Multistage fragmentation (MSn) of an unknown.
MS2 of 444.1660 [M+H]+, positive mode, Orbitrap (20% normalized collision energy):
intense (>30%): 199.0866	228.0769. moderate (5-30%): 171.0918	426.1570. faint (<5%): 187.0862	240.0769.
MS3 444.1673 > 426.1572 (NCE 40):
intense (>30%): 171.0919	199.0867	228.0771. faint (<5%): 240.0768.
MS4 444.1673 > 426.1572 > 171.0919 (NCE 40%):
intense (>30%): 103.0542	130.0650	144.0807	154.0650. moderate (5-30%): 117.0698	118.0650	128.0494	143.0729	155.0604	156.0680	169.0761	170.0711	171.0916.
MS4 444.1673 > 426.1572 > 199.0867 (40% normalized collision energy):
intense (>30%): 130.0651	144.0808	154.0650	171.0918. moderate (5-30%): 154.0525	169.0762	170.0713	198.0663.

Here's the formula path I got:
C24H22N5O4+ -(H2O)-> C24H20N5O3+ -(C13H9N3O3)-> C11H11N2+
C24H22N5O4+ -(H2O)-> C24H20N5O3+ -(C12H9N3O2)-> C12H11N2O+
1. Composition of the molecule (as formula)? C24H21N5O4
2. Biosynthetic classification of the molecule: Alkaloids / Anthranilic acid alkaloids
3. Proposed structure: CC1C(=O)N2c3ccccc3C3(O)CC4C(=O)NC(C)(c5nc6ccccc6c(=O)n54)N1C23
4. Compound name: BRD-K35234321-001-01-9
